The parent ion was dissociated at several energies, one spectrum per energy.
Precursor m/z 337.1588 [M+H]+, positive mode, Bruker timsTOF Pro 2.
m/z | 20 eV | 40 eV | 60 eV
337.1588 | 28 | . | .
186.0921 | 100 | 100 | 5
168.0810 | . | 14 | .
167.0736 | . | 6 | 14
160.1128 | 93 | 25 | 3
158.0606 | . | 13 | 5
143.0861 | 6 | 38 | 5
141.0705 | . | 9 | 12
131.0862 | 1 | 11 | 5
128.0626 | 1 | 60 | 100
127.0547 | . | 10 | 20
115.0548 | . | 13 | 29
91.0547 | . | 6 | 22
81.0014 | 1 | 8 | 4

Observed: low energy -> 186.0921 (C12H12NO+) base peak; high energy -> 128.0626 (C10H8+) base peak.
{"formula": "C17H24N2O3S", "name": "N-(4-methanesulfonylbutan-2-yl)-5-phenyl-1,2,3,6-tetrahydropyridine-1-carboxamide", "smiles": "CC(CCS(C)(=O)=O)NC(=O)N1CCC=C(c2ccccc2)C1"}
